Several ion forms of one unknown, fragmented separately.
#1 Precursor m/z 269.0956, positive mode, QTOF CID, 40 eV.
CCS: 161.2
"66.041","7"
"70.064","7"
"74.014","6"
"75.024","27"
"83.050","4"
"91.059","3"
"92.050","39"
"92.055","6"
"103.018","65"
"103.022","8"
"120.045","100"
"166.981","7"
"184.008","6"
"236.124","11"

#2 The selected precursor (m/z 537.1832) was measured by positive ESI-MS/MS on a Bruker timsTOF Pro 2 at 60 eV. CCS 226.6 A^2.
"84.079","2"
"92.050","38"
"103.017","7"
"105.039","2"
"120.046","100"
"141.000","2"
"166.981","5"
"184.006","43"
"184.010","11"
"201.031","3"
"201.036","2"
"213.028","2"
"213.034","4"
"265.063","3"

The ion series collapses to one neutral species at 268.0883 from 269.0956 as [M+H]+; 268.0880 from 537.1832 as [2M+H]+.
FORMULA: C12H16N2O3S
FRAGMENTS: from the [2M+H]+ precursor, 184.006 C7H6NO3S+, 166.981 C7H3O3S+, 120.046 C7H6NO+, 103.017 C7H3O+, 92.050 C6H6N+
SMILES: CC1CC1CNS(=O)(=O)c1cccc(C(N)=O)c1
